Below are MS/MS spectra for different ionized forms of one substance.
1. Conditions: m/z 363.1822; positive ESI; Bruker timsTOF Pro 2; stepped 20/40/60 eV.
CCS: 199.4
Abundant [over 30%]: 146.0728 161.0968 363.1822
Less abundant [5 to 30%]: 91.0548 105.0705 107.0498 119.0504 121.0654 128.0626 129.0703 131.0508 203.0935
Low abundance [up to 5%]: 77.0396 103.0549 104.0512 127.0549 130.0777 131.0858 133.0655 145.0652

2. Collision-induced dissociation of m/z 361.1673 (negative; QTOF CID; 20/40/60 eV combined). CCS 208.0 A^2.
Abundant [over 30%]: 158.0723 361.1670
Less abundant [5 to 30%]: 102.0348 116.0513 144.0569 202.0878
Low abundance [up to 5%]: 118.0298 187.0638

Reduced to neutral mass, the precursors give 362.1749 from 363.1822 as [M+H]+, 362.1746 from 361.1673 as [M-H]-.
formula	C21H22N4O2
fragments	from the [M-H]- precursor, 202.0878 C12H12NO2-, 158.0723 C9H8N3-, 144.0569 C8H6N3-, 116.0513 C8H6N-
smiles	COc1ccc(C(NC(=O)Cn2cnc(-c3ccccc3)n2)C2CC2)cc1
